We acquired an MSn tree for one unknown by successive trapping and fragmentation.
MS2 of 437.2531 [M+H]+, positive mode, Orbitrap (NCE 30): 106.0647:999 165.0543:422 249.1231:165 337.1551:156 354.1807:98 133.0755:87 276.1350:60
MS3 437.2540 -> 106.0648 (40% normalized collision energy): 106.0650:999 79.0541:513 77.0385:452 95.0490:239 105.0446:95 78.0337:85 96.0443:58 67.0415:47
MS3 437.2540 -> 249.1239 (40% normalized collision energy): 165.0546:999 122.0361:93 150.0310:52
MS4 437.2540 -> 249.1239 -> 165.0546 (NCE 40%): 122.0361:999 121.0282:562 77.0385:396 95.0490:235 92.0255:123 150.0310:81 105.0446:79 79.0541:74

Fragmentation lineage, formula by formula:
C25H33N4O3+ -(C18H25N3O3)-> C7H8N+
C25H33N4O3+ -(C12H16N2)-> C13H17N2O3+ -(C4H8N2)-> C9H9O3+
1. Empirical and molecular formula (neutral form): C25H32N4O3
2. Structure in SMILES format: c1ccc(OC)c(OC)c1C(=O)N1CCC2(C1)NCc1ccccc1N=C2NC(C)(C)C
